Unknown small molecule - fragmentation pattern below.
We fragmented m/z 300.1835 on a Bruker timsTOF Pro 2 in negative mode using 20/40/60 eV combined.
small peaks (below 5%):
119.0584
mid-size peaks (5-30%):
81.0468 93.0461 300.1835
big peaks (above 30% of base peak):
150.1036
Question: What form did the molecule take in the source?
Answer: [M-H]-
Question: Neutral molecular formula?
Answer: C16H23N5O
Question: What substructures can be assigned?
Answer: amide, piperidine, imidazole, pyrazole
Question: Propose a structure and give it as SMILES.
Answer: Cc1nccn1CCCC(=O)N1CCCC(c2ccn[nH]2)C1
